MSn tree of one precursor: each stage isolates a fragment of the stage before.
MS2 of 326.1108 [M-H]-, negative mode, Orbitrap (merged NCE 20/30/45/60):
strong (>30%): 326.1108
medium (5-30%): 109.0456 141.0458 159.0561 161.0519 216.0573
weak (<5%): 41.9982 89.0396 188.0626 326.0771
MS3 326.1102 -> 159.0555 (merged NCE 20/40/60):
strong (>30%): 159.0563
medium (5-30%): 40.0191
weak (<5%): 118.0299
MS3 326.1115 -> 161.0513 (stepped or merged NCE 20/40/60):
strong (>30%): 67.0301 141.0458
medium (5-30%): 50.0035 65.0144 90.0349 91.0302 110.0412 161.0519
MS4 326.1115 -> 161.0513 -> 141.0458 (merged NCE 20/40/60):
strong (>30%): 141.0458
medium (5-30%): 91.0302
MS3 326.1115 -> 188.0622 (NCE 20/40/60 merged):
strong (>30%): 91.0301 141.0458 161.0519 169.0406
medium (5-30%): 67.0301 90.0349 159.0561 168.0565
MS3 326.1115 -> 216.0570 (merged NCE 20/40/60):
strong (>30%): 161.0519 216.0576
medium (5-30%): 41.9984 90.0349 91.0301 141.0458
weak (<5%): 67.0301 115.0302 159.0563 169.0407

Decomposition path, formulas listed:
C18H14F2N3O- -(C9H8FNO)-> C9H6FN2- -(FH)-> C9H5N2-
C18H14F2N3O- -(C8H7FO)-> C10H7FN3-
Formula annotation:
C18H15F2N3O
Predicted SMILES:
Fc1ccc(C)c(C(=O)NCc2ccc(-n3ccnc3)c(F)c2)c1
